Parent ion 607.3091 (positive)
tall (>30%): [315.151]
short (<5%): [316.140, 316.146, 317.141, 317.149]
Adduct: [2M+Na]+
Suggest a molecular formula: C16H24N2OS
Interpreted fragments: 315.151 C16H24N2NaOS+
Which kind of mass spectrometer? Bruker timsTOF Pro 2
Collision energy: 40 eV
CCS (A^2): 255.5
